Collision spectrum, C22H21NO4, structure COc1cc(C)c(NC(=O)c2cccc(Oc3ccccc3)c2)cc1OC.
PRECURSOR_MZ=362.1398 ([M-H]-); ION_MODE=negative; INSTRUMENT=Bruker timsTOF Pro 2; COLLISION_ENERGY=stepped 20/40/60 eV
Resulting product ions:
m/z=332.094; abundance=100
m/z=362.140; abundance=81
m/z=347.117; abundance=67
m/z=286.089; abundance=37
m/z=314.084; abundance=30
m/z=304.099; abundance=11
m/z=93.035; abundance=11
m/z=305.082; abundance=4
m/z=163.028; abundance=4
m/z=137.025; abundance=3
m/z=235.077; abundance=3
m/z=134.025; abundance=3
CCS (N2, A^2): 198.4
